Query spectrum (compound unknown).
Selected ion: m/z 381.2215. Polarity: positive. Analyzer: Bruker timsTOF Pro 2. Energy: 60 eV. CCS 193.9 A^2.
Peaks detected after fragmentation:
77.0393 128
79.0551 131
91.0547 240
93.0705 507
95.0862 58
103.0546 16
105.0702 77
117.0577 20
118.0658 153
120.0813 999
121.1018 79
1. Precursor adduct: [M+H]+
2. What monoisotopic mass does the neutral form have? 380.2134
3. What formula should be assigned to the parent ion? C20H33N2O3S+
4. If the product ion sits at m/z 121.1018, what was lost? C11H20N2O3S
5. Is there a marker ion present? 91.0547 = benzyl/tropylium, 77.0393 = phenyl
6. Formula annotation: C20H32N2O3S
7. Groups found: amide, sulfonamide, benzene ring
8. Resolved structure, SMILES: CC(C)NS(=O)(=O)Cc1ccccc1CNC(=O)CCC1CCCCC1
